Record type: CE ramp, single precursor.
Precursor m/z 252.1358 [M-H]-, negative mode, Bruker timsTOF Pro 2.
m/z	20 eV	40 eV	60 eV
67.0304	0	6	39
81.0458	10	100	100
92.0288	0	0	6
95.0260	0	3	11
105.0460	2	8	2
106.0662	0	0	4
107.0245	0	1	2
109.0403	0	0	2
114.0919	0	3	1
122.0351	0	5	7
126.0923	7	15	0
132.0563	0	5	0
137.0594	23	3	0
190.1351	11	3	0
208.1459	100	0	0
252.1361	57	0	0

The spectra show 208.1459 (C11H18N3O-) as the strongest signal at low energy, with 81.0458 (C4H5N2-) taking its place at high energy.
{"formula": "C12H19N3O3", "smiles": "Cn1cncc1C(=O)N(CC(=O)O)CC(C)(C)C", "name": "2-[N-(2,2-dimethylpropyl)-1-(1-methyl-1H-imidazol-5-yl)formamido]acetic acid"}
